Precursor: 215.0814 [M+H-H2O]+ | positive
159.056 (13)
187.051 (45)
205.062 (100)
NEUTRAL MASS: 232.0848
CANDIDATE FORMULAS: C12H12N2O3 (-0.4 ppm), C10H14F2N2S (+0.5 ppm), C7H13ClN6O (+3.2 ppm), C6H13N6O2P (+4.0 ppm), C7H15F3N2OS (-4.4 ppm); 7 CHNOPSFCl formulas within 5 ppm
FORMULA: C12H12N2O3
PRECURSOR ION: C12H11N2O2+
FRAGMENTS: 159.056 C9H7N2O+
CLASS: Diazanaphthalenes / Naphthyridines
GROUPS: carboxylic acid, pyridine
SMILES: CCn1cc(C(=O)O)c(=O)c2ccc(C)nc21
NAME: nalidixic acid
REPORTED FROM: Phaseolus vulgaris
INSTRUMENT: Orbitrap ID-X
COLLISION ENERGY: 30% (normalized)
